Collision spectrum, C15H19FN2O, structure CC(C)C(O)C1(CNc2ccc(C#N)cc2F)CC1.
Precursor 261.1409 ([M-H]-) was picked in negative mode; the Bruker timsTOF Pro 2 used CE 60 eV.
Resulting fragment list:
mz,intensity
135.037,100
115.031,88
114.022,6
108.026,3
100.019,8
88.019,18
CCS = 163.3
